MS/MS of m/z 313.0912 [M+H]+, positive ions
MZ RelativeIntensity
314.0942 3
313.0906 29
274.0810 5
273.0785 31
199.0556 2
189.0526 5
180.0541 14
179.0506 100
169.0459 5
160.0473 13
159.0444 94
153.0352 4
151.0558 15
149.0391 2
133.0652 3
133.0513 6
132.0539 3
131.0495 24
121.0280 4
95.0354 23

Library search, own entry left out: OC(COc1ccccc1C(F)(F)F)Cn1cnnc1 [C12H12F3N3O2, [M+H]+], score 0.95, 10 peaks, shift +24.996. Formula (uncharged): C13H11F3N4O2. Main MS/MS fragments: 273.0785 C13H10FN4O2+, 179.0506 C10H8FO2+, 133.0513 C6H5N4+, 131.0495 C9H7O+, 95.0354 C3H3N4+. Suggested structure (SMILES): N#Cc1ncn(CC(O)COc2ccccc2C(F)(F)F)n1. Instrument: Bruker timsTOF Pro 2. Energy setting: 20 eV. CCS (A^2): 163.5.
